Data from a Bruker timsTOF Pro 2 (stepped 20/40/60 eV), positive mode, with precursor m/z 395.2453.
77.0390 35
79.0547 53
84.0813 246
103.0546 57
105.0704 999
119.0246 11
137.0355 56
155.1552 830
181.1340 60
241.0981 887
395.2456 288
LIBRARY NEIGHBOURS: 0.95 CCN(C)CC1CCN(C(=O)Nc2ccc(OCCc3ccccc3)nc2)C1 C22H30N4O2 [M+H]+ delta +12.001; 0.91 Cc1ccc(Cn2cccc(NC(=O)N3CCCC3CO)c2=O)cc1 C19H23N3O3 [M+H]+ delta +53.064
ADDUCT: [M+H]+
FORMULA: C23H30N4O2
PRECURSOR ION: C23H31N4O2+
GROUPS: tertiary amine; urea; benzene ring; pyridine; pyrrolidine
SMILES: O=C(Nc1ccc(OCCc2ccccc2)nc1)N1CCC(CN2CCCC2)C1
